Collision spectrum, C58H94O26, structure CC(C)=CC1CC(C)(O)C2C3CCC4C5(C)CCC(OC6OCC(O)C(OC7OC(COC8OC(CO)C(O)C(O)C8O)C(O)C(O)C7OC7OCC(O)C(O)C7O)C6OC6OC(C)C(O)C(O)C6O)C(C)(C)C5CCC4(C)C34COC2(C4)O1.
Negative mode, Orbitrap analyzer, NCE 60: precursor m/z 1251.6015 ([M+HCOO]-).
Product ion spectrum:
59.013	22	C2H3O2-
71.013	100	C3H3O2-
73.029	30	C3H5O2-
85.029	62	C4H5O2-
89.024	43	C3H5O3-
97.029	19	C5H5O2-
101.024	69	C4H5O3-
113.024	38	C5H5O3-
125.024	25	C6H5O3-
131.035	23	C5H7O4-
